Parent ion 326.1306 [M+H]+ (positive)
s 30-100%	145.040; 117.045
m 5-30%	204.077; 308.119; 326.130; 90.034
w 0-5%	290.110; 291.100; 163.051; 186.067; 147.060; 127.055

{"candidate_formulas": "C15H17F2N3O3 (-1.5 ppm), C18H16FN3O2 (+2.1 ppm), C10H21ClFN7S (-5.7 ppm), C13H16F5N3O (+6.1 ppm); 46 CHNOPSFCl formulas within 10 ppm", "formula": "C18H16FN3O2", "rdbe": "12", "smiles": "O=C(c1cccc2[nH]cnc12)N1CC(O)CC1c1cccc(F)c1", "instrument": "Bruker timsTOF Pro 2", "collision_energy": "stepped 20/40/60 eV", "ccs": "174.1"}
